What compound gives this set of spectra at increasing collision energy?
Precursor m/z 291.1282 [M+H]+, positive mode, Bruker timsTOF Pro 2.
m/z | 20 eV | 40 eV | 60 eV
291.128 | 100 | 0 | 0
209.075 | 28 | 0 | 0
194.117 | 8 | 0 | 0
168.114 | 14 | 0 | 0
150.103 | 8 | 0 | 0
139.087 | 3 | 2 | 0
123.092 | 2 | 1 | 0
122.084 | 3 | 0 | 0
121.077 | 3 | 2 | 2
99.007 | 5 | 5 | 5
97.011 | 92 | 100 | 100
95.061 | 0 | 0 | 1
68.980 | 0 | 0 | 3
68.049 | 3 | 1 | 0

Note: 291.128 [C14H19N4OS+] is the top peak at low CE, replaced by 97.011 [C5H5S+] once the energy is high.
Base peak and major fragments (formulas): 209.075 C10H13N2OS+, 97.011 C5H5S+
Proposed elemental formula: C14H18N4OS
Structural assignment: Cc1cnn(C2CN(CC(=O)NCc3cccs3)C2)c1
